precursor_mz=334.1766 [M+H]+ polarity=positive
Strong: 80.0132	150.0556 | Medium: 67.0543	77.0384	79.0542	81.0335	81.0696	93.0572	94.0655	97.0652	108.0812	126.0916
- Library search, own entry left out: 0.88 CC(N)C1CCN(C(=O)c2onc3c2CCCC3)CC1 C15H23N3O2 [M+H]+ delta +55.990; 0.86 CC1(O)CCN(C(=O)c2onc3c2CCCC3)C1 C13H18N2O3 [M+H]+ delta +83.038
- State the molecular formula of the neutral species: C17H23N3O4
- double_bond_equivalents: 8
- Functional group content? amide, pyrrolidine
- What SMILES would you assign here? CNC(=O)C12CCOCC1CN(C(=O)c1onc3c1CCCC3)C2
- MS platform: Bruker timsTOF Pro 2
- Energy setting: 60 eV
- Collision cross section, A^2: 178.5
